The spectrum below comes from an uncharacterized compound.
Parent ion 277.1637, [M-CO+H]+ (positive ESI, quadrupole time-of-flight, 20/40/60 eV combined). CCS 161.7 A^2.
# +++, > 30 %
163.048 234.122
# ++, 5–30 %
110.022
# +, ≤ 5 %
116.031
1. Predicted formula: C13H19F3N4O
2. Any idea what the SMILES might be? CCC1C(=O)NCCCN1Cc1cc(C(F)(F)F)nn1C
